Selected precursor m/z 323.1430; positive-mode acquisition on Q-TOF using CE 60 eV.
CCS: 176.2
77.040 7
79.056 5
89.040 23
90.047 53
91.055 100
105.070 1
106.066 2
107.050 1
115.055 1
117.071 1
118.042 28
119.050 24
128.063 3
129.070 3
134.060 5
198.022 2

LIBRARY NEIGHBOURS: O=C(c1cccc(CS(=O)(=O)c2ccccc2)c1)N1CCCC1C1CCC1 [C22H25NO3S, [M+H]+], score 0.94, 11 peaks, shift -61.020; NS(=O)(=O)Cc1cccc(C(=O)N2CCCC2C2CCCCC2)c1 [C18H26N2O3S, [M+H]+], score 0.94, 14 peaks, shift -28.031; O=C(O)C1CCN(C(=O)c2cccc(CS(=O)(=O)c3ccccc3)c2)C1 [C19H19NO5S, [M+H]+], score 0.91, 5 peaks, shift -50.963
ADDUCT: [M+H]+
CANDIDATE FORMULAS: C10H21F3N2O6 (+1.7 ppm), C16H22N2O3S (+1.9 ppm), C14H19FN6S (-5.8 ppm), C11H22F4N2O2S (+5.9 ppm), C14H21F3N2OS (+9.5 ppm); 44 CHNOPSFCl formulas within 10 ppm
FORMULA: C16H22N2O3S
NAME: [3-(2-cyclobutylpyrrolidine-1-carbonyl)phenyl]methanesulfonamide
SMILES: NS(=O)(=O)Cc1cccc(C(=O)N2CCCC2C2CCC2)c1
